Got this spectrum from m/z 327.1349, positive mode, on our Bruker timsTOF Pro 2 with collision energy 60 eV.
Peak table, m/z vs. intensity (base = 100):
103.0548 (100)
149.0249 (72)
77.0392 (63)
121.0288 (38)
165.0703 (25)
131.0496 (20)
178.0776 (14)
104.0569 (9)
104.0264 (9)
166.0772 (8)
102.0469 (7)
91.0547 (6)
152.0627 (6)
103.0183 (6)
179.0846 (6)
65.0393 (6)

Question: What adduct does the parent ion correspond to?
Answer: [M+H]+
Question: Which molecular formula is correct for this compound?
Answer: C18H18N2O4
Question: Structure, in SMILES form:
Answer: CNC(=O)c1cccc(CCNC(=O)c2ccc(C(=O)O)cc2)c1
